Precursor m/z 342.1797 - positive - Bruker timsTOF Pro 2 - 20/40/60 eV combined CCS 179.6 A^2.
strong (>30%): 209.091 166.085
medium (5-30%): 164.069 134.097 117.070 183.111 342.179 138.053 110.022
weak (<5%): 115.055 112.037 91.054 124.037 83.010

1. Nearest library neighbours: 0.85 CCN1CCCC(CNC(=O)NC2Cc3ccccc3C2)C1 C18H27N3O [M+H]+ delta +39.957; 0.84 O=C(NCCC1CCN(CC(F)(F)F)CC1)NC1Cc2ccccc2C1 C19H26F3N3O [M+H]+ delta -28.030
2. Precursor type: [M+H]+
3. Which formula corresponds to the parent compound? C17H22F3N3O
4. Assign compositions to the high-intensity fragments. 209.091 C8H12F3N2O+; 166.085 C7H11F3N+; 164.069 C7H9F3N+; 134.097 C9H12N+; 117.070 C9H9+
5. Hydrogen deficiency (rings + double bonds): 7
6. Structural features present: tertiary amine, urea, benzene ring, pyrrolidine, trifluoromethyl
7. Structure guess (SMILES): O=C(NCC1CCN(CC(F)(F)F)C1)NC1Cc2ccccc2C1
8. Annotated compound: 1-(2,3-dihydro-1H-inden-2-yl)-3-{[1-(2,2,2-trifluoroethyl)pyrrolidin-3-yl]methyl}urea
